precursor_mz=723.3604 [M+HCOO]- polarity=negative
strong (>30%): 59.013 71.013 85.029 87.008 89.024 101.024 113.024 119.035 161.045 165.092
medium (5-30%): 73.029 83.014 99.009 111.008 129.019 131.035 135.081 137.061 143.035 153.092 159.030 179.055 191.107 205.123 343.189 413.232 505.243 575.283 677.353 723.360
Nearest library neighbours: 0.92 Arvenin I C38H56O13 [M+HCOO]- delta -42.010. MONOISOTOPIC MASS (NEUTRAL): 678.3615. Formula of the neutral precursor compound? C36H54O12. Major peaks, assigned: 101.024 C4H5O3-, 89.024 C3H5O3-, 87.008 C3H3O3-, 71.013 C3H3O2-, 59.013 C2H3O2-. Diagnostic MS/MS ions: 113.024 = hexuronic-acid or hexose ring fragment; 59.013 = acetate or sugar cross-ring ion. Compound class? Steroids and steroid derivatives / Steroidal glycosides. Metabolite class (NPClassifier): Terpenoids / Triterpenoids. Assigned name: arvenin III. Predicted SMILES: C1=C2C(CC(OC3OC(CO)C(O)C(O)C3O)C(=O)C2(C)C)C2(C)C(=O)CC3(C)C(C(C)(O)C(=O)C=CC(C)(C)O)C(O)CC3(C)C2C1. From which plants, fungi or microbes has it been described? Picrorhiza kurrooa, Bryonia cretica. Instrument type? Orbitrap ID-X. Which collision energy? NCE 20/30/60 merged.
